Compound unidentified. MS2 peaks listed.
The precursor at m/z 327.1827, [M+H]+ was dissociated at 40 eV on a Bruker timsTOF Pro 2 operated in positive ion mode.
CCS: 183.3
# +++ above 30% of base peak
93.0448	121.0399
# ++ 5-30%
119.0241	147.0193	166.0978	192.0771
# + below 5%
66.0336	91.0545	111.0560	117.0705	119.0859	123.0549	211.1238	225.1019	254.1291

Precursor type [M+H]+; M(neutral) = 327.1827 - 1.0073 = 326.1754 Da.
Candidates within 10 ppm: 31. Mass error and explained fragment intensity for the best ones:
C15H23FN4O3 0.0 ppm, 93%
C18H22N4O2 +3.5 ppm, 99%
C15H26N4O2S -6.8 ppm, 93%
Highest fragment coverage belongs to C18H22N4O2, which deviates by +3.5 ppm and has RDBE 10.
So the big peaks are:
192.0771 C9H10N3O2+, loss of C9H13N
166.0978 C8H12N3O+, loss of C10H11NO
121.0399 C6H5N2O+, loss of C12H18N2O
119.0241 C6H3N2O+, loss of C12H20N2O
93.0448 C5H5N2+, loss of C13H18N2O2
What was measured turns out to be CCc1ccccc1CNC(=O)Nc1ccnc(C(=O)N(C)C)c1, i.e. C18H22N4O2.
